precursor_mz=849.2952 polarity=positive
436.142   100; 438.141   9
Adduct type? [2M+Na]+
Write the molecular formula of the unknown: C20H23N5O3S
Ring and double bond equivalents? 12
Instrument: Bruker timsTOF Pro 2
CE: 40 eV
CCS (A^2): 277.8
